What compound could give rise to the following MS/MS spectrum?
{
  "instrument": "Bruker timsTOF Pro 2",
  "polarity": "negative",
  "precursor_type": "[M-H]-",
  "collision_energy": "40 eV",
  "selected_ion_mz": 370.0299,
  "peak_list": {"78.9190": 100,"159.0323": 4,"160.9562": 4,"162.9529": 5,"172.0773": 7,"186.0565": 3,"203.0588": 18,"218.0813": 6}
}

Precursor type [M-H]-; M(neutral) = 370.0299 + 1.0073 = 371.0372 Da.
Elemental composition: C15H18BrNO5, +0.9 ppm, RDBE 7.
The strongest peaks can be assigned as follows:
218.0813 C12H12NO3-, loss of C3H5BrO2
203.0588 C11H9NO3-, loss of C4H8BrO2
186.0565 C11H8NO2-, loss of C4H9BrO3
172.0773 C11H10NO-, loss of C4H7BrO4
78.9190 Br-, loss of C15H17NO5; bromide
Structure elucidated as C1CC(C(=O)O)N(C(=O)c2cc(Br)c(OCC)c(OC)c2)C1; its formula is C15H18BrNO5.
